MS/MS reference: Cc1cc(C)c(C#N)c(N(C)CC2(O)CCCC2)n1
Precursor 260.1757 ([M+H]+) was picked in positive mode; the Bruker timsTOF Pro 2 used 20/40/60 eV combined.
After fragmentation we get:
m/z:
242.166; 162.103; 174.104; 81.071; 147.081; 79.055; 260.176; 160.089; 77.040; 135.092; 131.062; 133.077
abundance:
999; 520; 182; 153; 130; 74; 65; 51; 47; 43; 43; 41
Collision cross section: 161.5
